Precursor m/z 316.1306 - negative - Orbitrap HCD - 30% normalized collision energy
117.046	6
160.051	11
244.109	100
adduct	[M-H]-
formula	C16H19N3O4
fragments	244.109 C13H14N3O2-; 160.051 C8H6N3O-; 117.046 C7H5N2-
rdbe	9
groups	carboxylic acid; amide; benzene ring; pyrazole
name	3-[1-(1H-indazol-5-yl)-N-[(oxolan-2-yl)methyl]formamido]propanoic acid
smiles	O=C(O)CCN(CC1CCCO1)C(=O)c1ccc2[nH]ncc2c1
